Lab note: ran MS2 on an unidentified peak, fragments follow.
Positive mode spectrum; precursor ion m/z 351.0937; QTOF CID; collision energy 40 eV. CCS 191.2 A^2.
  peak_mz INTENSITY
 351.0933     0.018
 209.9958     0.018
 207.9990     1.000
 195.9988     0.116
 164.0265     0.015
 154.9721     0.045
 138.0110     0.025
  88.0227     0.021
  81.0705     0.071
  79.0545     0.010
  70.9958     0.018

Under [M+H]+, neutral M equals 351.0937 - 1.0073 = 350.0864 Da.
Formula: C17H19ClN2O2S, +2.4 ppm, RDBE 9 (one of 117 candidates at 10 ppm).
Given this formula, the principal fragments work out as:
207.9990 C10H7ClNS+, loss of C7H13NO2
195.9988 C9H7ClNS+, loss of C8H13NO2
81.0705 C6H9+, loss of C11H11ClN2O2S
The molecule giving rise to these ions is O=C(NCc1cnc(-c2ccc(Cl)cc2)s1)C1CCC(O)CC1 (C17H19ClN2O2S).
